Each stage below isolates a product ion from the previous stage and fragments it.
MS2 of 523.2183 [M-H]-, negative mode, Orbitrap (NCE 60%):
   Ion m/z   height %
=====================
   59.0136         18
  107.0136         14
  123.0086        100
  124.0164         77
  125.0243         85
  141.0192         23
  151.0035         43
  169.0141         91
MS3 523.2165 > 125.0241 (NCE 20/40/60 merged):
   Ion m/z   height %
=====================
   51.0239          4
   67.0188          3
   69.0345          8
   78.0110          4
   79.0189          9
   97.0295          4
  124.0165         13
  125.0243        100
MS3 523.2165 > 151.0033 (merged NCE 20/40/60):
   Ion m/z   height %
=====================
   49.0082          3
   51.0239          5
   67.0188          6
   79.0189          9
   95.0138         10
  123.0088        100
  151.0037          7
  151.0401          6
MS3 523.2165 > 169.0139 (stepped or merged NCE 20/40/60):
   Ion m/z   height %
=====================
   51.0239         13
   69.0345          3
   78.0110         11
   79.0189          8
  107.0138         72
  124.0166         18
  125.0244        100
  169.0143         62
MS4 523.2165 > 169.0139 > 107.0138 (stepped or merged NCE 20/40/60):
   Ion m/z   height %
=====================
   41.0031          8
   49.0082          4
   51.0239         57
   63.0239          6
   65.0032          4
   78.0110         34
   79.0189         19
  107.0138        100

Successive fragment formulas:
C26H35O11- -(C20H30O8)-> C6H5O3-
C26H35O11- -(C19H32O7)-> C7H3O4-
C26H35O11- -(C19H30O6)-> C7H5O5- -(CH2O3)-> C6H3O2-
- What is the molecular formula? C26H36O11
- Annotated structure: CC1=CC(=O)CC(C)(C)C1CCC(C)OC1OC(COC(=O)c2cc(O)c(O)c(O)c2)C(O)C(O)C1O
